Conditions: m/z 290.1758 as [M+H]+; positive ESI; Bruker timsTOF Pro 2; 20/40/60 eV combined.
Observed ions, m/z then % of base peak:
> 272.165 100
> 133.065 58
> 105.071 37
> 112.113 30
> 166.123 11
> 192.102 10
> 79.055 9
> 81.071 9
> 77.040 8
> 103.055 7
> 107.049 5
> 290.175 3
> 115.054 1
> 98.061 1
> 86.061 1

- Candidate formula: C17H23NO3
- Enter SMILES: CN(CC1(O)CCCC1)C(=O)C1CCc2ccccc2O1
- Name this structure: N-[(1-hydroxycyclopentyl)methyl]-N-methyl-3,4-dihydro-2H-1-benzopyran-2-carboxamide
